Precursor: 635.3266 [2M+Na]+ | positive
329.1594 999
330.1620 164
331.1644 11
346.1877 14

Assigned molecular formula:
C15H22N4O3
Which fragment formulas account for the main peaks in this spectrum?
329.1594 C15H22N4NaO3+
MS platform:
Bruker timsTOF Pro 2
Collision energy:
stepped 20/40/60 eV
Collision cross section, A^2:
240.4
